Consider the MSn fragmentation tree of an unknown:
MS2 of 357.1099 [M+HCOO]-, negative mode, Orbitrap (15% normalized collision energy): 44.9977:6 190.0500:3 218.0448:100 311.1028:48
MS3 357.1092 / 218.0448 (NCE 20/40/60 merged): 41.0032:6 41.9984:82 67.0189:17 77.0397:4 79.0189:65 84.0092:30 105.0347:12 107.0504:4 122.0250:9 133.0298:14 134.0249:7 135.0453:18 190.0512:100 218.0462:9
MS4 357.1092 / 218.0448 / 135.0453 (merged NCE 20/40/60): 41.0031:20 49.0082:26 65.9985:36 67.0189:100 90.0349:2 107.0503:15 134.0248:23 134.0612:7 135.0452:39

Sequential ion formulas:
C18H17N2O6-, minus C7H9NO2 gives C11H8NO4-, minus C3HNO2 gives C8H7O2-
FORMULA: C17H16N2O4
SMILES: O=C(NCC(O)c1ccc(-c2ccco2)o1)Nc1ccccc1
